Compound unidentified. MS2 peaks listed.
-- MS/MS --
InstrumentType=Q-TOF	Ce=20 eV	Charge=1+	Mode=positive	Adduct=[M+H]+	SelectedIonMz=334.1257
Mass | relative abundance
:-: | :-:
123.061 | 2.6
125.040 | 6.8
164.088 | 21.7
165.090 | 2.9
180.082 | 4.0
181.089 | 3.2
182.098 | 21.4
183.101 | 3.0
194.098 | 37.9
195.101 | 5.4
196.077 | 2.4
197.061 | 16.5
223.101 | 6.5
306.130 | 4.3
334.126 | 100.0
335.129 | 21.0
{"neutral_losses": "CO (carbon monoxide) to 306.130", "formula": "C18H17F2NO3", "smiles": "O=C(COc1ccccc1F)N1CCOC(c2ccc(F)cc2)C1"}
